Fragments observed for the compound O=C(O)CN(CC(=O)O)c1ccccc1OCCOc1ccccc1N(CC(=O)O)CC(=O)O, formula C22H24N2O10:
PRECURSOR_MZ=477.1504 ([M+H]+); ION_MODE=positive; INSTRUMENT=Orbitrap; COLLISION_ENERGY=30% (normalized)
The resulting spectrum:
above 30% of base peak: [164.1072]
5-30%: [148.0755, 149.0835, 193.0736]
below 5%: [136.0756, 162.0916, 180.0657, 204.0660]
